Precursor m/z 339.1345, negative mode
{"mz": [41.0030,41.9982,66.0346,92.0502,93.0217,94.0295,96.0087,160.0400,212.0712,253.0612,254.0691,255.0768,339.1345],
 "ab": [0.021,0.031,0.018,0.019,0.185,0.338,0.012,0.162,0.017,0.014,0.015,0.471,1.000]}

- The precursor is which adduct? [M-H]-
- Formulas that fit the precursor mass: C13H21N6O3P (+1.5 ppm), C19H20N2O4 (-1.6 ppm), C14H20F4N2O3 (+2.3 ppm); 31 CHNOPSFCl formulas within 5 ppm
- Deduce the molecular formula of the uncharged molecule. C19H20N2O4
- Structural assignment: CC(=O)c1ccc(NC(=O)c2ccnc(OC3CCOCC3)c2)cc1
- Best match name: N-(4-acetylphenyl)-2-(oxan-4-yloxy)pyridine-4-carboxamide
- MS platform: Orbitrap ID-X
- Which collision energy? stepped or merged NCE 20/45/60
